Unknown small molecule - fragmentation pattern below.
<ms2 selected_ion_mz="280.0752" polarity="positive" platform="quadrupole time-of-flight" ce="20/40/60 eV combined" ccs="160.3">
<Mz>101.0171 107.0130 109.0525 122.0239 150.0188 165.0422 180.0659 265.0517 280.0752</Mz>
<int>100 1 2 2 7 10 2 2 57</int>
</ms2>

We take [M+H]+, so the intact neutral weighs 280.0752 - 1.0073 = 279.0679 Da.
Elemental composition C12H13N3O3S (+0.6 ppm, RDBE 8), picked from 41 formulas within 10 ppm.
Sub-formulas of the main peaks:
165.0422 C8H7NO3+, loss of C4H7N2S
101.0171 C3H5N2S+, loss of C9H9NO3
These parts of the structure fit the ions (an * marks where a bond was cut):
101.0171 *c1snnc1C
Our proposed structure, COc1ccc(OC)c(NC(=O)c2snnc2C)c1, matches the formula C12H13N3O3S.
